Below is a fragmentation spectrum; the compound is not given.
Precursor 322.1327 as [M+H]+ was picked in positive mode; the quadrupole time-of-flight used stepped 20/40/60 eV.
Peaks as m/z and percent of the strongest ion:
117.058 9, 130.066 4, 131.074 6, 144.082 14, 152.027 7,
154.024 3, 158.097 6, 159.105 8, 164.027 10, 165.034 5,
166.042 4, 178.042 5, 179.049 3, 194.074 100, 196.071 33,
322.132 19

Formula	C16H20ClN3O2
Smiles	CC1(C)CN(CC(=O)N2CCNC(=O)C2)c2cccc(Cl)c21
Name	4-[2-(4-chloro-3,3-dimethyl-2,3-dihydro-1H-indol-1-yl)acetyl]piperazin-2-one
